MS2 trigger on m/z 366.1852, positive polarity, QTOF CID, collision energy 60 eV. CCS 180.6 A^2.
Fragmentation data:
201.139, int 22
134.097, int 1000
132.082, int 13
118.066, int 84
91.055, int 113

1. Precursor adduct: [M+H]+
2. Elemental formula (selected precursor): C18H28N3O3S+
3. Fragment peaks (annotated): 134.097 C9H12N+; 118.066 C8H8N+; 91.055 C7H7+
4. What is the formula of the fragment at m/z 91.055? C7H7+
5. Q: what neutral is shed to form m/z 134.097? C9H16N2O3S
6. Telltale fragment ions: 91.055 = benzyl/tropylium
7. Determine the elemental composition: C18H27N3O3S
8. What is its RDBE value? 7
9. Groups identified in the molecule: amide, tertiary amine, sulfonamide, benzene ring, piperidine
10. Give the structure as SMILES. CN(C)C(C(=O)N1CCCC(N2CCCS2(=O)=O)C1)c1ccccc1
